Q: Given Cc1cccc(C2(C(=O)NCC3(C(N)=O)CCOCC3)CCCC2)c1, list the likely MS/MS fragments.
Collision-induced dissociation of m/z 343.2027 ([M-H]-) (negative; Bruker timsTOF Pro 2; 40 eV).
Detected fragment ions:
major (over 30%): [110.0616 [C6H8NO-], 126.0565 [C6H8NO2-], 128.0718 [C6H10NO2-]]
moderate (5 to 30%): [98.0610 [C5H8NO-], 108.0461 [C6H6NO-], 183.0774 [C8H11N2O3-], 325.1936 [C20H25N2O2-]]
minor (up to 5%): [80.0521 [C5H6N-], 159.1202 [C12H15-], 343.2014 [C20H27N2O3-]]
